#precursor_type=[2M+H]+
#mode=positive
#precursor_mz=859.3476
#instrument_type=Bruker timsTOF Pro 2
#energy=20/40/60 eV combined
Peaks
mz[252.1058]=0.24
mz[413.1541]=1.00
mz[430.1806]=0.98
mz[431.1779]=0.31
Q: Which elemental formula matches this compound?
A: C22H27N3O4S
Q: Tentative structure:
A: CCS(=O)(=O)N1CCC(C(=O)NCc2ccc(C(N)=O)cc2)(c2ccccc2)CC1
